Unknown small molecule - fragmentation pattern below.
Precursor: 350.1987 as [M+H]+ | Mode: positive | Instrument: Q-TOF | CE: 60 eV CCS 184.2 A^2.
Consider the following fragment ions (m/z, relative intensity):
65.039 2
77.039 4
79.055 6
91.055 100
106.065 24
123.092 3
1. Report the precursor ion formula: C20H24N5O+
2. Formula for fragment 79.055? C6H7+
3. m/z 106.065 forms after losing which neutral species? C13H16N4O
4. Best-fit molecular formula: C20H23N5O
5. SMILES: N(Cc1cccc(C)n1)C(=O)NC(C)c1cnn(Cc2ccccc2)c1
